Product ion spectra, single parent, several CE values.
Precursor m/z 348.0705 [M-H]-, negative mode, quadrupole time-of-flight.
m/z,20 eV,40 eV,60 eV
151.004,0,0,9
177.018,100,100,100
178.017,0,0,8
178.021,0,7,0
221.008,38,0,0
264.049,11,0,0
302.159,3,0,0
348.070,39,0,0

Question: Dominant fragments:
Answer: 264.049 C16H10NOS-; 177.018 C10H6FS-
Question: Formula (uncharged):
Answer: C17H16FNO4S
Question: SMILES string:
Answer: O=C(O)CC1CN(C(=O)c2ccc(-c3ccc(F)cc3)s2)CCO1
Question: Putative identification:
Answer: 2-{4-[5-(4-fluorophenyl)thiophene-2-carbonyl]morpholin-2-yl}acetic acid
